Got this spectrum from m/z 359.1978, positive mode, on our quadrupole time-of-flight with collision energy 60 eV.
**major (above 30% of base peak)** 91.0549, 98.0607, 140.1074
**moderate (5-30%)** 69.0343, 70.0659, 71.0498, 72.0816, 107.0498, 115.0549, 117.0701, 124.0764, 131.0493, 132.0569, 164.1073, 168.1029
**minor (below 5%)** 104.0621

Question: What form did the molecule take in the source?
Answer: [M+H]+
Question: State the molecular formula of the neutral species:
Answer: C20H26N2O4
Question: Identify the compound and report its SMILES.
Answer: COc1cccc(C2(NC(=O)C3CCC(C(=O)N4CCCC4)O3)CC2)c1
